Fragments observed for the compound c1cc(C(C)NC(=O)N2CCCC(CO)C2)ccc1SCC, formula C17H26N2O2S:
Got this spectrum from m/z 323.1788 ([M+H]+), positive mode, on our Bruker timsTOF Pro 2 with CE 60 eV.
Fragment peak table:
77.0387(15)(C6H5+) 78.0465(11)(C6H6+) 79.0544(6)(C6H7+) 81.0699(4)(C6H9+) 91.0549(34)(C7H7+) 98.0970(7)(C6H12N+) 102.0471(3)(C8H6+) 103.0547(59)(C8H7+) 104.0626(74)(C8H8+) 109.0114(42)(C6H5S+) 117.0705(3) 134.0189(3)(C8H6S+) 135.0269(100)(C8H7S+) 137.0424(55)(C8H9S+) 165.0742(21)(C10H13S+)
Ion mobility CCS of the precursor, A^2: 180.8
